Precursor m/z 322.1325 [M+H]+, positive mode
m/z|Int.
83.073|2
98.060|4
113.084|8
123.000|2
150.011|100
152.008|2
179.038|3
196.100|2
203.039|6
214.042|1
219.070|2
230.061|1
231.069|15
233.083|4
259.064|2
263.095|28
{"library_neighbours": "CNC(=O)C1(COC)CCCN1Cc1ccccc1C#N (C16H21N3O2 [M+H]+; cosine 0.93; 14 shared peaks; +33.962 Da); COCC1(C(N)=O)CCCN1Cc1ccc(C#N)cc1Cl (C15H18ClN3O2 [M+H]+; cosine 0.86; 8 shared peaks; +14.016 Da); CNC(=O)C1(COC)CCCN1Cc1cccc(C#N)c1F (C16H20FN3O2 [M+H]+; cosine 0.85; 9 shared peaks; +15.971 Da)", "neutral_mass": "321.1244", "formula": "C16H20ClN3O2", "fragments": "263.095 C14H16ClN2O+, 233.083 C13H14ClN2+, 231.069 C13H12ClN2+, 203.039 C11H8ClN2+, 150.011 C8H5ClN+, 113.084 C6H11NO+, 98.060 C5H8NO+", "smiles": "CNC(=O)C1(COC)CCCN1Cc1ccc(Cl)cc1C#N", "name": "1-[(4-chloro-2-cyanophenyl)methyl]-2-(methoxymethyl)-N-methylpyrrolidine-2-carboxamide", "instrument": "Bruker timsTOF Pro 2", "collision_energy": "40 eV", "ccs": "174.6"}
